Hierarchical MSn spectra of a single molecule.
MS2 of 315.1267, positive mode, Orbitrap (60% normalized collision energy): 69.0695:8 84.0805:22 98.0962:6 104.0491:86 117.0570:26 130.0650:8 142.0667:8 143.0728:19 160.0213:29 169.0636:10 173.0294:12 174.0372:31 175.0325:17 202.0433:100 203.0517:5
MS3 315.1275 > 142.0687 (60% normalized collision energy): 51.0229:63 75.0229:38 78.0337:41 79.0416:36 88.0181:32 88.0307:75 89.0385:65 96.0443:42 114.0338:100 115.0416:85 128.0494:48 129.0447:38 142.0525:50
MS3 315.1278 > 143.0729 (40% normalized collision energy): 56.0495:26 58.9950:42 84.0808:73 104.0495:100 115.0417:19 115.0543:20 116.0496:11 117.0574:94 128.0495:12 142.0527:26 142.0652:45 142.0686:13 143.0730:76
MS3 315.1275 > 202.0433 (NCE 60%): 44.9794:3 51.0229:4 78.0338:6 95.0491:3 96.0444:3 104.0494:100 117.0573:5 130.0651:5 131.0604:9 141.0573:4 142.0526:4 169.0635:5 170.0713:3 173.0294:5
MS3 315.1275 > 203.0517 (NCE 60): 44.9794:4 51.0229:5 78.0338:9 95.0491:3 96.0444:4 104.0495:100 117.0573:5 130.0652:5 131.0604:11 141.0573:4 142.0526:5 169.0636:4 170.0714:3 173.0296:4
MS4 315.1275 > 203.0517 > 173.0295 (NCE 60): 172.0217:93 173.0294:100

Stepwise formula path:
C16H19N4OS+ -(C9H7N3O)-> C7H12NS+
C16H19N4OS+ -(C6H11NO)-> C10H8N3S+
adduct	[M+H]+
formula	C16H18N4OS
smiles	O=C(CSc1ccc(-c2ccncc2)nn1)N1CCCCC1
